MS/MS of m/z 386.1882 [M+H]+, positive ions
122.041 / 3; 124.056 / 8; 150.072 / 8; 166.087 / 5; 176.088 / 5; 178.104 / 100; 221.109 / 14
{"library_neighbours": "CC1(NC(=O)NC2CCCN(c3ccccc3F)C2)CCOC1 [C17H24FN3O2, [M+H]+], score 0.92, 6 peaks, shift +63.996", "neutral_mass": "385.1802", "formula": "C21H24FN3O3", "fragments": "221.109 C12H14FN2O+, 178.104 C11H13FN+, 176.088 C11H11FN+, 150.072 C9H9FN+, 124.056 C7H7FN+", "smiles": "O=C(NCC1COc2ccccc2O1)NC1CCN(c2ccc(F)cc2)CC1", "name": "1-[(2,3-dihydro-1,4-benzodioxin-2-yl)methyl]-3-[1-(4-fluorophenyl)piperidin-4-yl]urea", "instrument": "Bruker timsTOF Pro 2", "collision_energy": "40 eV", "ccs": "186.8"}
